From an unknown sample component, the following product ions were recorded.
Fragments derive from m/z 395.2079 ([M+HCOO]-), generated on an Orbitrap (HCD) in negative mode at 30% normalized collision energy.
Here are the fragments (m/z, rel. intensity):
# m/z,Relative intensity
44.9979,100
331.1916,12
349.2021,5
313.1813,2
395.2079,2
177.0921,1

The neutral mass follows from [M+HCOO]- as 395.2079 - 44.9982 = 350.2097 Da.
Mass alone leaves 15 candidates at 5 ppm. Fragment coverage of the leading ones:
C13H30N6O3S -0.9 ppm, 99%
C20H30O5 +1.1 ppm, 98%
C18H32F2O2S +1.7 ppm, 99%
C15H31ClN4O3 +3.5 ppm, 97%
Equal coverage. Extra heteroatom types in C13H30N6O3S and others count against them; C20H30O5 stands (+1.1 ppm, RDBE 6).
Key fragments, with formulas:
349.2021 C20H29O5-, loss of formic acid from the adduct (CH2O2)
331.1916 C20H27O4-, loss of CH4O3
These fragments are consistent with kamebakaurin, C20H30O5 (C=C1C(=O)C23C(O)CC4C(C)(C)CCC(O)C4(CO)C2CCC1C3O).
Natural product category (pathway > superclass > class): Terpenoids; Diterpenoids; Kaurane and Phyllocladane diterpenoids
Producer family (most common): Lamiaceae
